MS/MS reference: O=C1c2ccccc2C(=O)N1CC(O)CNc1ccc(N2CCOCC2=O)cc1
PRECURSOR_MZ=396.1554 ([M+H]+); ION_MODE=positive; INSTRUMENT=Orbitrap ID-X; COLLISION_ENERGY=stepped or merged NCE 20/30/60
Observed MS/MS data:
91.0539 / 95
109.0647 / 75
119.0602 / 146
130.0650 / 461
131.0727 / 58
160.0393 / 210
171.0918 / 134
172.0992 / 53
186.0550 / 65
204.0656 / 191
205.0973 / 69
231.1129 / 999
243.0766 / 128
261.0871 / 105
378.1449 / 150
396.1555 / 527
